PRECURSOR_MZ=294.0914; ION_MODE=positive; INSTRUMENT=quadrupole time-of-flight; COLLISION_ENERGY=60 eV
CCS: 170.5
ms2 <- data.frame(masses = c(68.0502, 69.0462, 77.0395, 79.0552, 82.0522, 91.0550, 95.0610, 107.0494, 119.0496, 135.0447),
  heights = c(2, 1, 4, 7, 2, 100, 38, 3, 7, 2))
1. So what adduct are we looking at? [M+H]+
2. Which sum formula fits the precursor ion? C13H16N3O3S+
3. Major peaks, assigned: 119.0496 C8H7O+, 95.0610 C5H7N2+, 91.0550 C7H7+, 79.0552 C6H7+, 77.0395 C6H5+
4. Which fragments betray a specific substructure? 91.0550 = benzyl/tropylium; 77.0395 = phenyl
5. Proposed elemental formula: C13H15N3O3S
6. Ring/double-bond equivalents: 8
7. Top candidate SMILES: O=S(=O)(NCCc1cn[nH]c1)c1cccc2c1OCC2
8. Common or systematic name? N-[2-(1H-pyrazol-4-yl)ethyl]-2,3-dihydro-1-benzofuran-7-sulfonamide
